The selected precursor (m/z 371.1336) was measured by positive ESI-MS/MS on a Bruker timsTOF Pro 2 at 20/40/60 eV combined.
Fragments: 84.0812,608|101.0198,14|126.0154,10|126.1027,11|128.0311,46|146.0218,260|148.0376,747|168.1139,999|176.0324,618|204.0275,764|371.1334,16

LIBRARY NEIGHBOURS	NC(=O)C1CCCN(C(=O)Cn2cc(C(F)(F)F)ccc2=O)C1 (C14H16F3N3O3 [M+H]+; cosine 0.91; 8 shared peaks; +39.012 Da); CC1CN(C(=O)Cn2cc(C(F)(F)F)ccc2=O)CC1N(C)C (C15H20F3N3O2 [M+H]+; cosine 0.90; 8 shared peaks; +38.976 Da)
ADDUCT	[M+H]+
FORMULA	C16H17F3N4O3
SMILES	Cc1nc(C2CCCCN2C(=O)Cn2cccc(C(F)(F)F)c2=O)no1
